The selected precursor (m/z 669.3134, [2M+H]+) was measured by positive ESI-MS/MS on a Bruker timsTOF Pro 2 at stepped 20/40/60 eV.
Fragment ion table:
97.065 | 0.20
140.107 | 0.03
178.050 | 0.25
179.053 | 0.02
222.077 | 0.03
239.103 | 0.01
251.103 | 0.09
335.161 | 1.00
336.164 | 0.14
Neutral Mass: 334.1529
Formula: C17H22N2O5
Smiles: NC(=O)COc1cccc(C(=O)N2CCOC3(CCCOC3)C2)c1
